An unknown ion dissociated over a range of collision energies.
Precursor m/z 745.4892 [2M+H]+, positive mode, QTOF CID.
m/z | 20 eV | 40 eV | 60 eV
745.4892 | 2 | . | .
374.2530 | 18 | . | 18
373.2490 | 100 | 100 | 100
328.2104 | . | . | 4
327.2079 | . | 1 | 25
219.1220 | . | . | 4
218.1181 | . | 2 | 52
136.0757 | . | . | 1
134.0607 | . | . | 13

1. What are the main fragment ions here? 373.2490 C22H33N2O3+, 327.2079 C20H27N2O2+, 218.1181 C13H16NO2+, 134.0607 C8H8NO+
2. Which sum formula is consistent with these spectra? C22H32N2O3
3. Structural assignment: CCOC1CC2(CCN(C(=O)c3ccc(NC(=O)CC(C)C)c(C)c3)C2)C1
4. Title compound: N-(4-{2-ethoxy-6-azaspiro[3.4]octane-6-carbonyl}-2-methylphenyl)-3-methylbutanamide
